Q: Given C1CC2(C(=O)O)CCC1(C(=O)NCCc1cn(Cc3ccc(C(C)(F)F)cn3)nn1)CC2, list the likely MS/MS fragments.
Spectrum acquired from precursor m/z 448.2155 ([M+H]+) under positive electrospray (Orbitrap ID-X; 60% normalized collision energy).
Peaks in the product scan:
107.085 (100); 174.072 (40); 79.054 (39); 81.070 (17); 223.104 (16); 129.051 (15); 153.090 (15); 109.044 (14)
